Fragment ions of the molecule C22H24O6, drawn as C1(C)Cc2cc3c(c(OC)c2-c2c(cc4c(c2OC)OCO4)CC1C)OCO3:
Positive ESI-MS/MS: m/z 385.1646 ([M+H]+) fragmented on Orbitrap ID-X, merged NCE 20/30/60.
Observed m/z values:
# Ion m/z | Intensity
184.0519 | 60
199.0750 | 118
212.0469 | 82
227.0700 | 214
242.0572 | 147
255.0650 | 115
257.0804 | 140
285.0756 | 463
315.0862 | 240
325.1436 | 64
355.1535 | 192
385.1639 | 999
